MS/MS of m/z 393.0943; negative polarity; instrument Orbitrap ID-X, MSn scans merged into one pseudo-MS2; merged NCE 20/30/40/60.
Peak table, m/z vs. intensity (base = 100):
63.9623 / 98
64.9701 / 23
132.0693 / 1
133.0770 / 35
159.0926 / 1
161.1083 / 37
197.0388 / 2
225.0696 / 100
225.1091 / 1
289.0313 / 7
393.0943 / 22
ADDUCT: [M-H]-
FORMULA: C18H22N2O4S2
SMILES: S(=O)(=O)(CCc1ccccc1)Nc1cc(N2CCCS2(=O)=O)ccc1C
